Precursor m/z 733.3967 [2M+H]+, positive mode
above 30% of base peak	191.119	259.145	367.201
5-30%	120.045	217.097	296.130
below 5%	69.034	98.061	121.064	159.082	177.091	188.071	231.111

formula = C22H26N2O3
fragments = 367.201 C22H27N2O3+, 296.130 C18H18NO3+, 259.145 C15H19N2O2+, 217.097 C12H13N2O2+, 191.119 C11H15N2O+, 177.091 C11H13O2+, 120.045 C7H6NO+, 98.061 C5H8NO+
smiles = Cc1ccc(OCCCC(=O)Nc2ccc(C(=O)N3CCCC3)cc2)cc1
instrument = Bruker timsTOF Pro 2
collision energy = 60 eV
ccs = 268.5
